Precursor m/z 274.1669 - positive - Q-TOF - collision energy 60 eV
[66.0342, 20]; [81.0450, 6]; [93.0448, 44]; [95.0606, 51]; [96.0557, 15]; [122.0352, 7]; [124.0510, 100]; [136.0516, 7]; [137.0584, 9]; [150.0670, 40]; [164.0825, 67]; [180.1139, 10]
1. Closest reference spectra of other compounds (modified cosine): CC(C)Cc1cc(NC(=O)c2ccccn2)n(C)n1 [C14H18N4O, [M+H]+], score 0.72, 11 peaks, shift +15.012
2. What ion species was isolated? [M+H]+
3. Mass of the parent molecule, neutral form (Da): 273.1590
4. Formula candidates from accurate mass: C6H21ClFN9 (+1.4 ppm), C14H19N5O (+2.4 ppm), C13H24ClN3O (-4.3 ppm); 10 CHNOPSFCl formulas within 10 ppm
5. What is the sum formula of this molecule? C14H19N5O
6. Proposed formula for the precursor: C14H20N5O+
7. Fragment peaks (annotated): 180.1139 C9H14N3O+; 164.0825 C8H10N3O+; 137.0584 C6H7N3O+; 124.0510 C5H6N3O+; 96.0557 C4H6N3+; 95.0606 C5H7N2+; 93.0448 C5H5N2+; 66.0342 C4H4N+
8. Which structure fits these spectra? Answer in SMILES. Cc1cnc(C(=O)Nc2cc(C(C)(C)C)nn2C)cn1
